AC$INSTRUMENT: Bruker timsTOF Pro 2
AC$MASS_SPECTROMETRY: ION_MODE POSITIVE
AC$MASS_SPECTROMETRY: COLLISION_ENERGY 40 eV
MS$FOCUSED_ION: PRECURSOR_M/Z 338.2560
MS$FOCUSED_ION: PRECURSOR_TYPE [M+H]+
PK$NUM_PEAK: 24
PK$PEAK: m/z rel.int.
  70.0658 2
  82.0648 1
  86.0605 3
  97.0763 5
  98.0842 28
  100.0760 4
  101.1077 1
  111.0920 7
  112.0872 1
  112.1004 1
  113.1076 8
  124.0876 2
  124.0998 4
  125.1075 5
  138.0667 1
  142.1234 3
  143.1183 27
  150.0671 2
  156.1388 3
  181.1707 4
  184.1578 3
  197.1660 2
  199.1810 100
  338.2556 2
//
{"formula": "C17H31N5O2", "smiles": "Cc1cc(NC(=O)CN2CCN(CC(O)C(C)(C)C)CC2)n(C)n1"}
